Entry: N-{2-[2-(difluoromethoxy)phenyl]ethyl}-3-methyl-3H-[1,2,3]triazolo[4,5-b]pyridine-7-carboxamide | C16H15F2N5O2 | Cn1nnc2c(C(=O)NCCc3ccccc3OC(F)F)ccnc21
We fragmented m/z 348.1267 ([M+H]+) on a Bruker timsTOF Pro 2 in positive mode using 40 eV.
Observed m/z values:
78.0343 20
103.0548 6 (C8H7+)
105.0450 4
121.0653 4 (C8H9O+)
131.0497 6
133.0515 5
161.0464 100
179.0571 4
CCS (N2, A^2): 172.9
